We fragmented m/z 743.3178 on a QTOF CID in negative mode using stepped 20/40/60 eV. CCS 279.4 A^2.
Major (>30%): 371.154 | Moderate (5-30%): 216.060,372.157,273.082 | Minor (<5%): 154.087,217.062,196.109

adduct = [2M-H]-
formula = C19H24N4O2S
groups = amide, benzene ring
smiles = CC(C)CCC(=O)NCC(=O)Nc1nnc(C2(c3ccccc3)CC2)s1
